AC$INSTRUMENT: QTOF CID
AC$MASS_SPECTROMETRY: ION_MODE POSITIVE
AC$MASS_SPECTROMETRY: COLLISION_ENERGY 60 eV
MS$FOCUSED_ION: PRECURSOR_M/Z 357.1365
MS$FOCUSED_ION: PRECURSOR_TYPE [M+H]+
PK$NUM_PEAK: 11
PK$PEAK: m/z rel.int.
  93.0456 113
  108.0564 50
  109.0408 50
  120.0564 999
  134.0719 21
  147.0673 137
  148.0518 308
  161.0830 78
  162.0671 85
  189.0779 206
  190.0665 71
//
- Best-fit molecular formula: C18H17FN4O3
- What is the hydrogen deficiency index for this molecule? 12
- Report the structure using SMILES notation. Cc1oc(-c2cnn(C)c2)nc1C(=O)N1CCOc2cccc(F)c2C1
